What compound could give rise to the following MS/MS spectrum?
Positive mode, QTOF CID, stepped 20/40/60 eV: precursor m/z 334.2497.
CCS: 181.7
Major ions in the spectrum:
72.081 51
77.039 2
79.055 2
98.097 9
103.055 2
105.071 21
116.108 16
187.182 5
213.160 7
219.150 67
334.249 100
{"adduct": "[M+H]+", "precursor_ion": "C19H32N3O2+", "formula": "C19H31N3O2", "rdbe": "6", "smiles": "c1cccc(CCNC(=O)NCC(C)(C)N2CC(C)OC(C)C2)c1"}
